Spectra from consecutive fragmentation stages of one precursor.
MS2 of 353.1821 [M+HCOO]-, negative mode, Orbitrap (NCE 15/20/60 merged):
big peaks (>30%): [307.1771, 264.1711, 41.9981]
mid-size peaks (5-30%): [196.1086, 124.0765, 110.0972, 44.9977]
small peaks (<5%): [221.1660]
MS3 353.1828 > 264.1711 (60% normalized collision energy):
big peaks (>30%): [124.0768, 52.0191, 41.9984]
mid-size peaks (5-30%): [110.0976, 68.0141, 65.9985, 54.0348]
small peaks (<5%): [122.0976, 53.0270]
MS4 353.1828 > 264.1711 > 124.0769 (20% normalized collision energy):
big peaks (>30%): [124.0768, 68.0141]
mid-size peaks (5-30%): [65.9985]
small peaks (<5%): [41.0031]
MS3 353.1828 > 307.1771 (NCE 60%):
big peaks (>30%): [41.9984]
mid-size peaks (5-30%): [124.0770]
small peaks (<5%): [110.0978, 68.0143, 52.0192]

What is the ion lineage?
C16H25N4O5- -(CH2O2)-> C15H23N4O3-
formula: C15H24N4O3
smiles: CC(C)(C)n1cc(CNC(=O)NCC2CCC2)c(=O)[nH]c1=O
